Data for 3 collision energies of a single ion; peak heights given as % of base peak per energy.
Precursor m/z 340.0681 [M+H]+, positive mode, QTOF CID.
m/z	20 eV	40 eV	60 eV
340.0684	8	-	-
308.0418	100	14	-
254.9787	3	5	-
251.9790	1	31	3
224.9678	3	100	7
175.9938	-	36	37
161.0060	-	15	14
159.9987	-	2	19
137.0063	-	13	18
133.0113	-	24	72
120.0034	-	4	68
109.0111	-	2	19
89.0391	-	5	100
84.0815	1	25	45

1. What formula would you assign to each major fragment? 308.0418 C14H14NO3S2+; 251.9790 C10H6NO3S2+; 224.9678 C9H5O3S2+; 175.9938 C9H4O2S+; 161.0060 C9H5OS+; 159.9987 C9H4OS+; 133.0113 C8H5S+; 84.0815 C5H10N+
2. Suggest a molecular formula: C15H17NO4S2
3. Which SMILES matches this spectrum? s1c(C(=O)OC)c(S(=O)(=O)N2CCCCC2)c2ccccc12
